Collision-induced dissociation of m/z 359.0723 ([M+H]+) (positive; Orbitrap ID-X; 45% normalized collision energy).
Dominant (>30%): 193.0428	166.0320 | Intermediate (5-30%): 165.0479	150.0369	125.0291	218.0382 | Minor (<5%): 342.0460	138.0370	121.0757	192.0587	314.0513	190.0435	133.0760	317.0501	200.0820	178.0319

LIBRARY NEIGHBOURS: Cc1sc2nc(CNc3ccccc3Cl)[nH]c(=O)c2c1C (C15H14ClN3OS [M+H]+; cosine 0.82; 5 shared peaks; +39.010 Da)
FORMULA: C17H15ClN4OS
FRAGMENTS: 342.0460 C17H13ClN3OS+, 218.0382 C10H8N3OS+, 192.0587 C9H10N3S+
NEUTRAL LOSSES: H3N (ammonia) to 342.0460
SMILES: Cc1cccc(Cl)c1NC(=O)c1cnc(Nc2cc(C)ccn2)s1
